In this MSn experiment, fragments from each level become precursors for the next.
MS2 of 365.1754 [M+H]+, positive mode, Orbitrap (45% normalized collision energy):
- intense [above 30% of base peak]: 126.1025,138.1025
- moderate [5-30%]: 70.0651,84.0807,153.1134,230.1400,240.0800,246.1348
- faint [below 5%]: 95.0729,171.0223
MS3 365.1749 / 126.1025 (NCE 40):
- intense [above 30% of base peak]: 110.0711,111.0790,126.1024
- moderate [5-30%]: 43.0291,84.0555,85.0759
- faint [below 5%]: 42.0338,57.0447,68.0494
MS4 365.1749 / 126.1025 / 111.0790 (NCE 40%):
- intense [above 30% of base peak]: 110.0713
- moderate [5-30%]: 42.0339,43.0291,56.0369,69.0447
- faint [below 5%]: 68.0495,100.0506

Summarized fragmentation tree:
C16H25N6O2S+, minus C10H13N3O2S gives C6H12N3+, minus CH3 gives C5H9N3+
{"formula": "C16H24N6O2S", "smiles": "CC(C)c1nnc(CNc2ccc(S(=O)(=O)N3CCCC3)cn2)n1C"}
